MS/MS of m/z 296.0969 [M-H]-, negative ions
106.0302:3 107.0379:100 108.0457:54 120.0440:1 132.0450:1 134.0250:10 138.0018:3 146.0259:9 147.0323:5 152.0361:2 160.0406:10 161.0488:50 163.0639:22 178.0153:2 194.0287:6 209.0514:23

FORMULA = C14H19NO4S
PRECURSOR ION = C14H18NO4S-
SMILES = CSC(C)C(=O)Nc1cc(C(=O)O)ccc1OC(C)C
INSTRUMENT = Bruker timsTOF Pro 2
COLLISION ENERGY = 40 eV
CCS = 250.6
